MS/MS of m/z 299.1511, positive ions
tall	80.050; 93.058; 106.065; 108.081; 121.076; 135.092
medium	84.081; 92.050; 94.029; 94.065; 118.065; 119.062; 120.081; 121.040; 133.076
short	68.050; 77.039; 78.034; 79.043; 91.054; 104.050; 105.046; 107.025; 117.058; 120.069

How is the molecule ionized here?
[M+H]+
Formulas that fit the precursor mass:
C16H18N4O2 (+2.8 ppm), C16H26OS2 (+4.4 ppm), C13H22ClF3N2 (+4.9 ppm), C11H19ClN8 (+5.7 ppm); 28 CHNOPSFCl formulas within 10 ppm
Formula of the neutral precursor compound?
C16H18N4O2
Loss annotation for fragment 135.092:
C8H8N2O2
Compound:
{[3-(furan-3-yl)-1,2,4-oxadiazol-5-yl]methyl}(methyl)[1-(pyridin-4-yl)propyl]amine
Give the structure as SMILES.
CCC(c1ccncc1)N(C)Cc1nc(-c2ccoc2)no1
Instrument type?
Bruker timsTOF Pro 2
CE:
60 eV
